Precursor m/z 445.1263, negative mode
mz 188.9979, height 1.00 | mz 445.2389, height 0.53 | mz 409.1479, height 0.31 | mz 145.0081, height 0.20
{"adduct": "[M+Cl]-", "formula": "C19H21F3N4O3", "precursor_ion": "C19H21ClF3N4O3-", "fragments": "409.1479 C19H20F3N4O3-", "neutral_losses": "ClH (hydrogen chloride) to 409.1479", "smiles": "O=C(Nc1ccn(CC(=O)N2CCOCC2)n1)c1ccccc1CCC(F)(F)F", "instrument": "Orbitrap ID-X", "collision_energy": "NCE 30%"}
